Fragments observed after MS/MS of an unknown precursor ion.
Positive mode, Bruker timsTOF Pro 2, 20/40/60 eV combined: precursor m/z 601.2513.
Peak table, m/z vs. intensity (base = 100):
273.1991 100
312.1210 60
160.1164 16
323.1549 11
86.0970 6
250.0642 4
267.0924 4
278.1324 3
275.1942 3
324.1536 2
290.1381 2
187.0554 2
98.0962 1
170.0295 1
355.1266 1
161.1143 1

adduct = [2M+Na]+
formula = C16H19NO4
smiles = C1Cc2c(cccc2C(=O)O)CN1C(=O)C1CCCOC1
